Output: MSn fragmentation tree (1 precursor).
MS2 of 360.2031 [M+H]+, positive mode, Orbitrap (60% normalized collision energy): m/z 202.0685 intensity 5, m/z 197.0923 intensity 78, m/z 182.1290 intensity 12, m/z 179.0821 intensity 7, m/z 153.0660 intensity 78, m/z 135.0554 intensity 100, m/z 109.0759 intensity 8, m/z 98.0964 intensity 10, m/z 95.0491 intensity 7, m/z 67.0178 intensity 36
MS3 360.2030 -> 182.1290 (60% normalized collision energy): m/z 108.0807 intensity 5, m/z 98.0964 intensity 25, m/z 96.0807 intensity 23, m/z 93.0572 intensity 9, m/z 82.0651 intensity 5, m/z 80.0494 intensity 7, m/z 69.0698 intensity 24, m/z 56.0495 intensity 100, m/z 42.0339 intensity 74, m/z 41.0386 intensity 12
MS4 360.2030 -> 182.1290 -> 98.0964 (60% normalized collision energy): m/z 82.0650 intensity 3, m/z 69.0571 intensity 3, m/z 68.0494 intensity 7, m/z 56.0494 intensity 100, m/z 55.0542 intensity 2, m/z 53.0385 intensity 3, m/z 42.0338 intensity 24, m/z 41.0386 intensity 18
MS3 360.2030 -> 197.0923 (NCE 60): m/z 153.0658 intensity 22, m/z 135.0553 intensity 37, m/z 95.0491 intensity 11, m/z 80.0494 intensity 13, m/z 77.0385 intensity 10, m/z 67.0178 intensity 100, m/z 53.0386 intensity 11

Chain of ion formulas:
C18H26N5O3+ -(C9H10N2O2)-> C9H16N3O+ -(C3H4N2O)-> C6H12N+
What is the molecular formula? C18H25N5O3. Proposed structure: Cc1noc(C2(C)CCN(C(=O)c3n[nH]c4c3CC(C)OC4C)CC2)n1.
